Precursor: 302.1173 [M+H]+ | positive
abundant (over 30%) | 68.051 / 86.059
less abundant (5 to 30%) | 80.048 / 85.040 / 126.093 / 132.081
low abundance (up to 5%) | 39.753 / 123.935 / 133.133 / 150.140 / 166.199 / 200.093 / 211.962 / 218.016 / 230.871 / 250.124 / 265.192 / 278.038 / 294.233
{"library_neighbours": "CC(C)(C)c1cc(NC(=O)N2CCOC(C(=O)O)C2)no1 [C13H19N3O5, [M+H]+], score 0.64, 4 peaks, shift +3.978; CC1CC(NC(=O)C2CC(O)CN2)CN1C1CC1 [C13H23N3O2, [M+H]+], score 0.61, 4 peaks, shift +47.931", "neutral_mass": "301.1096", "candidate_formulas": "C12H19N3O4S (+1.3 ppm), C15H16ClN5 (+2.0 ppm), C15H18F3NS (-3.9 ppm), C13H20FN3S2 (+5.8 ppm), C9H23N3O4S2 (-9.9 ppm); 44 CHNOPSFCl formulas within 10 ppm", "formula": "C12H19N3O4S", "fragments": "86.059 C4H8NO+, 85.040 C3H5N2O+, 68.051 C4H6N+", "smiles": "Cc1noc(C2CC(O)CN2S(=O)(=O)CCC2CC2)n1", "instrument": "Bruker timsTOF Pro 2", "collision_energy": "60 eV", "ccs": "168.3"}
